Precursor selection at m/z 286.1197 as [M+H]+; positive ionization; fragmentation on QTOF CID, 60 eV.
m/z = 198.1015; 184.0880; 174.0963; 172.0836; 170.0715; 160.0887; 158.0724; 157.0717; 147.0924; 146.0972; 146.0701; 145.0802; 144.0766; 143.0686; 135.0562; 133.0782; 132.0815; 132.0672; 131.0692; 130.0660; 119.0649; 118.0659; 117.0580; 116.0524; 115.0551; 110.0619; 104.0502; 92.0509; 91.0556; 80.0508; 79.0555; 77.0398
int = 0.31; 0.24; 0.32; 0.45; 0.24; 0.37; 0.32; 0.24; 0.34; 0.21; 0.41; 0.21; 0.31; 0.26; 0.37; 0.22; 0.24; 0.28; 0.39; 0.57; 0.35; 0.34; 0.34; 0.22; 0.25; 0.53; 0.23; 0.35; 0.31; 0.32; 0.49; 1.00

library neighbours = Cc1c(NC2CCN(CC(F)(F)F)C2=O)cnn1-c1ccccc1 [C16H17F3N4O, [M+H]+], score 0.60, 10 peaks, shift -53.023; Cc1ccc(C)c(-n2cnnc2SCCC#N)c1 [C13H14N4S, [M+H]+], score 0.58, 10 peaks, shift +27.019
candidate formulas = C13H20NO4P (-2.0 ppm), C7H17ClFN7O2 (+2.8 ppm), C15H15N3O3 (+3.8 ppm), C10H24ClN3S2 (+8.4 ppm), C12H16F5NO (-9.8 ppm); 29 CHNOPSFCl formulas within 10 ppm
formula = C15H15N3O3
fragments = 110.0619 C6H8NO+, 79.0555 C6H7+, 77.0398 C6H5+
rdbe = 10
groups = furan
smiles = c12c(-c3nc(-c4cc(C)oc4C)no3)noc1CCCC2
